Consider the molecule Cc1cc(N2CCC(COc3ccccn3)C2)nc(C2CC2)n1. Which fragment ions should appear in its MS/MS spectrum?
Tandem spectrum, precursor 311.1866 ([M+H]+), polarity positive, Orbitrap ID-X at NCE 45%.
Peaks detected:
big peaks: 216.150 [C13H18N3+]	162.103 [C9H12N3+]	311.187 [C18H23N4O+]
mid-size peaks: 188.118 [C11H14N3+]	84.081 [C5H10N+]	133.076 [C8H9N2+]	161.096	134.071 [C7H8N3+]	96.056
small peaks: 108.081 [C7H10N+]	214.134 [C13H16N3+]	96.044 [C5H6NO+]	58.065 [C3H8N+]	105.070	202.135 [C12H16N3+]
